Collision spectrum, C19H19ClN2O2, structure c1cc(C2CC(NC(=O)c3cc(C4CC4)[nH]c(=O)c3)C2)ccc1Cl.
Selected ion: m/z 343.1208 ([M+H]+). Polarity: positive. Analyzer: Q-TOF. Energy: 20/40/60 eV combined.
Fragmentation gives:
         m/z    INTENSITY   annotation
======================================
     117.059        0.044       C8H7N+
     132.082        0.029      C9H10N+
     135.069        0.117
     150.092        0.109
     160.075        0.033    C10H10NO+
     177.103        0.286   C10H13N2O+
     205.098        0.160  C11H13N2O2+
     343.121        1.000 C19H20ClN2O2+
Collision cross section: 199.2
